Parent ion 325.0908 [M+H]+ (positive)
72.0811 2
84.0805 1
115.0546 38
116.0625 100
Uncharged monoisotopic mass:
324.0837
Which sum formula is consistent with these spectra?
C15H21BrN2O
Q: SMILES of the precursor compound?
c1ccc2c(c1Br)CCC2NCC(C)(C)C(=O)NC
Instrument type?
Bruker timsTOF Pro 2
Energy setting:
60 eV
Collision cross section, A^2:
170.6
